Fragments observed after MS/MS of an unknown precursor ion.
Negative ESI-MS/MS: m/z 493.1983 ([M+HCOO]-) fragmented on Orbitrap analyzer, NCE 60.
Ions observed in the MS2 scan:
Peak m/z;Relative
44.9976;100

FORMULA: C26H28N2O5
SMILES: Cc1cc(C)cc(Oc2coc3cc(OCC(O)Cn4nc(C)c(C)c4C)ccc3c2=O)c1
